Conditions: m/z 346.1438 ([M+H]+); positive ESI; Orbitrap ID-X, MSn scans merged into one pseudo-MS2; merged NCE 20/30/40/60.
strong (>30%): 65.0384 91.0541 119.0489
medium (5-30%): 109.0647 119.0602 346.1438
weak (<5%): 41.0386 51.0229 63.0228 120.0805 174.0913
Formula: C22H19NO3
Smiles: Cc1cccc(C(=O)Nc2cccc(OC(=O)c3cccc(C)c3)c2)c1
